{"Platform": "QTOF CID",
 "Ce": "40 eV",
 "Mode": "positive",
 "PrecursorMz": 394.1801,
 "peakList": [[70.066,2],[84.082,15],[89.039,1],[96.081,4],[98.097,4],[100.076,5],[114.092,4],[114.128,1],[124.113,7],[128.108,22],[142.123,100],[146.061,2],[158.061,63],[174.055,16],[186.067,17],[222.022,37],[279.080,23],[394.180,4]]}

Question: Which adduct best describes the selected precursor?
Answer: [M+H]+
Question: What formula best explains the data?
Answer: C19H27N3O4S
Question: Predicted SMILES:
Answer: Cc1nc(-c2ccc(S(=O)(=O)N(C)CCN3CC(C)OC(C)C3)cc2)co1
